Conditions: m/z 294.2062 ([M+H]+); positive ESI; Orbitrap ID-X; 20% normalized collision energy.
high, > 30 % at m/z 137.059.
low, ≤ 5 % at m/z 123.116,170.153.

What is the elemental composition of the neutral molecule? C17H27NO3. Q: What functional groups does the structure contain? amide, phenol, methoxy, benzene ring. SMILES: COc1cc(CNC(=O)CCCCCC(C)C)ccc1O. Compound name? Nordihydrocapsaicin. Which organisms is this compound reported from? Capsicum annuum, Capsicum pubescens.
